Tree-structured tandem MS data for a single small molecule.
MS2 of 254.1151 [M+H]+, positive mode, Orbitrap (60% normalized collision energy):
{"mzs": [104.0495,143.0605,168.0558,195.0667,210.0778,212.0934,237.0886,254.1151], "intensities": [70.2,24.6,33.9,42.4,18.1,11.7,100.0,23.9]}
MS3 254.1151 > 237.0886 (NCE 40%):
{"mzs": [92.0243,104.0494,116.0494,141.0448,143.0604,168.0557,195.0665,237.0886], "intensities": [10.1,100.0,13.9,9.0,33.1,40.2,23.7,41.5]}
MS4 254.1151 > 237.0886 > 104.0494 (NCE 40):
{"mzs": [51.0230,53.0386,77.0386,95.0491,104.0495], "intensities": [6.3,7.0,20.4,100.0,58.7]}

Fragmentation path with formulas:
C12H12N7+ -(H3N)-> C12H9N6+
1. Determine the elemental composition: C12H11N7
2. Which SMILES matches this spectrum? Nc1nc(N)c2nc(-c3ccccc3)c(N)nc2n1
3. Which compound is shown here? triamterene
